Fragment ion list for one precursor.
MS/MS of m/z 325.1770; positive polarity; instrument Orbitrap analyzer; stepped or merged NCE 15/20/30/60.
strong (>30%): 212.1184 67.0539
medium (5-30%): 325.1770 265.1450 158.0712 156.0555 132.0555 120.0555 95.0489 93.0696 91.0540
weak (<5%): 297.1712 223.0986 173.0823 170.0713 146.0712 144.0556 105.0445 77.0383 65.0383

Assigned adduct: [M+H]+. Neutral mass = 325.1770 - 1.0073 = 324.1697 Da.
19 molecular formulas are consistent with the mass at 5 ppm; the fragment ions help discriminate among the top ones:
C17H20N6O -0.4 ppm, 100%
C9H24N8O3S +1.6 ppm, 77%
C12H20F4N6 +3.6 ppm, 66%
C16H24F4O2 -4.7 ppm, 69%
We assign C17H20N6O, which fits the MS/MS peaks best (-0.4 ppm; RDBE = 11).
Explaining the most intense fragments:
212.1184 C13H14N3+, loss of C4H7N3O
156.0555 C9H6N3+, loss of C8H15N3O
132.0555 C7H6N3+, loss of C10H15N3O
120.0555 C6H6N3+, loss of C11H15N3O
93.0696 C7H9+, loss of C10H12N6O
91.0540 C7H7+, loss of C10H14N6O
67.0539 C5H7+, loss of C12H14N6O
Fragmentation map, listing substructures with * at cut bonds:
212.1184 *C1CC2CCC(C1)N2c1ncccc1C#N
120.0555 *N(*)c1ncccc1C#N
It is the C17H20N6O compound drawn as c1(C#N)cccnc1N1C2CCC1CC(n1cc(COC)nn1)C2.
